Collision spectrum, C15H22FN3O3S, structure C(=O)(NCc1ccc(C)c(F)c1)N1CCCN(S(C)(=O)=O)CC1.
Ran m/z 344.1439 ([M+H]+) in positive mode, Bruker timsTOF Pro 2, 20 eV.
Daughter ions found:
+++ over 30%	179.0856
++ 5 to 30%	123.0612 / 205.0652 / 344.1447
+ up to 5%	101.1079 / 222.0915
CCS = 173.6
